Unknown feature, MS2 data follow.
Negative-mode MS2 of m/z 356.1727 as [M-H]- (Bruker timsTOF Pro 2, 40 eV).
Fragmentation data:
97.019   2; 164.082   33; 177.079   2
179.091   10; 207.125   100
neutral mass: 357.1801
formula: C18H23N5O3
groups: amide; methoxy; pyridine; pyrrolidine; pyrimidine
smiles: COc1cc(CC(=O)N2CCC(c3cc(O)nc(N(C)C)n3)C2)ccn1
